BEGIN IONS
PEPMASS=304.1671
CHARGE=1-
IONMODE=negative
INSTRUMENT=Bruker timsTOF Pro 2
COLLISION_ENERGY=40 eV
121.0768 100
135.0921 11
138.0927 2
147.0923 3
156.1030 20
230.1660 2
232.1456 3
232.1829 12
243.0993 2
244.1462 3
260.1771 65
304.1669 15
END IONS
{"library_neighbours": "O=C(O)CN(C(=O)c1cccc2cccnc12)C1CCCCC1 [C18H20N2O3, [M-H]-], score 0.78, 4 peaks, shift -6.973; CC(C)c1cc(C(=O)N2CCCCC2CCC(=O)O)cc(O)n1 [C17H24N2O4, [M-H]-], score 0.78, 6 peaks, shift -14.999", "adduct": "[M-H]-", "candidate_formulas": "C16H23N3O3 (+1.4 ppm), C14H28NO4P (-4.0 ppm), C11H23F4N3O2 (+5.7 ppm), C9H20FN9O2 (+6.5 ppm), C16H26ClF2N (+7.2 ppm); 15 CHNOPSFCl formulas within 10 ppm", "formula": "C16H23N3O3", "fragments": "260.1771 C15H22N3O-, 156.1030 C8H14NO2-, 121.0768 C7H9N2-", "smiles": "Cc1nc(C)c(C(=O)N2CCCC(CCC(=O)O)C2)nc1C"}
